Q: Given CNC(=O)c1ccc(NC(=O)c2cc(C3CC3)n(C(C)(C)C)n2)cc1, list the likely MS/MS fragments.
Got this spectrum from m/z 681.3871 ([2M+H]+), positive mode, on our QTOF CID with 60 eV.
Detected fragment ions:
120.0453: 23 / 133.0771: 14
135.0562: 100 / 151.0874: 22
191.1187: 5 / 228.1140: 10
254.0938: 9 / 285.1358: 35
310.1561: 13 / 341.1983: 36
Ion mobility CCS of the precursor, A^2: 272.3
